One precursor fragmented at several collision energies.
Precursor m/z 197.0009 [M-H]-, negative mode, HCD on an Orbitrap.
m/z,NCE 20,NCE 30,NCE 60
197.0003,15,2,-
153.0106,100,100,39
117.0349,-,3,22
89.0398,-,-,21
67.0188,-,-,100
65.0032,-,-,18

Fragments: 153.0106 C8H6ClO-; 117.0349 C8H5O-; 89.0398 C7H5-
Formula: C9H7ClO3
Smiles: O=C(O)C1Cc2cc(Cl)ccc2O1
